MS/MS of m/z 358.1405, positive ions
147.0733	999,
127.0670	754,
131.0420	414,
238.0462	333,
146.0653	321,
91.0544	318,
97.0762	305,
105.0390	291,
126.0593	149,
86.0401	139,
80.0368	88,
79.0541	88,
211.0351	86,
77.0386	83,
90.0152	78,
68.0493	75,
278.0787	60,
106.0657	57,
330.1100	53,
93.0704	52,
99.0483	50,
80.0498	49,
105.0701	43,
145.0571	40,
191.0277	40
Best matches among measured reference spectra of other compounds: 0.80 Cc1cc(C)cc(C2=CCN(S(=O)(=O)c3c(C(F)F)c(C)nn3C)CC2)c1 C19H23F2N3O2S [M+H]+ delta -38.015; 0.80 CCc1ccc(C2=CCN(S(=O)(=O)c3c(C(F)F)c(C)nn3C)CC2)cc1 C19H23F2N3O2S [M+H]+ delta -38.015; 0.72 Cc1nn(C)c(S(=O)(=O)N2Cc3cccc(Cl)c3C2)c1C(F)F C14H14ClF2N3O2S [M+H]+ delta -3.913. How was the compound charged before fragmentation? [M+H]+. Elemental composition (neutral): C16H21F2N3O2S. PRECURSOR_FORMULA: C16H22F2N3O2S+. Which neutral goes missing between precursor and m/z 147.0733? C10H13NO2S. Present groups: sulfonamide, pyrrolidine, pyrazole. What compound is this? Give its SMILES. Cc1nn(C)c(S(=O)(=O)N2CC3C4C=CC(CC4)C3C2)c1C(F)F. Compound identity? 4-{[4-(difluoromethyl)-1,3-dimethyl-1H-pyrazol-5-yl]sulfonyl}-4-azatricyclo[5.2.2.0,2,6]undec-8-ene. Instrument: Bruker timsTOF Pro 2. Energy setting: 60 eV. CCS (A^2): 176.8.
